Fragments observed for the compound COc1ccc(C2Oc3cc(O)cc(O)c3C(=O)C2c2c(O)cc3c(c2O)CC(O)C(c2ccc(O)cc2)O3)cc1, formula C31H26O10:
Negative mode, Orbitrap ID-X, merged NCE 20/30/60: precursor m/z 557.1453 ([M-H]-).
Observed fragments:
125.024[1.00] 431.111[0.35]
282.052[0.29] 281.044[0.22]
57.034[0.22] 280.037[0.08]
297.075[0.08] 557.144[0.07]
253.050[0.06] 295.060[0.05]
83.013[0.04] 387.121[0.03]
254.057[0.03] 176.011[0.03]
135.045[0.03] 107.050[0.03]
